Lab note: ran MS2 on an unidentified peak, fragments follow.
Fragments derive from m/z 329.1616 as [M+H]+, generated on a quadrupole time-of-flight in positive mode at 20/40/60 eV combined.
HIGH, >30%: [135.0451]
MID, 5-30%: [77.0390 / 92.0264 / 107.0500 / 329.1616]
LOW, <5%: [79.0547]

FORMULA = C17H20N4O3
SMILES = COc1ccc(C(=O)N2CCN(c3nccc(OC)n3)CC2)cc1
